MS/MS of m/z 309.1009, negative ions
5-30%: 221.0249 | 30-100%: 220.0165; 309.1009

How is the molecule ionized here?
[M-H]-
So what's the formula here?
C15H19ClN2O3
Can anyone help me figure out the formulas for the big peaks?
220.0165 C11H7ClNO2-
Structure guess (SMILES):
CCN1CCOC(CC(=O)Nc2ccc(C)c(Cl)c2)C1=O
Instrument:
Orbitrap ID-X
Which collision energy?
NCE 20%
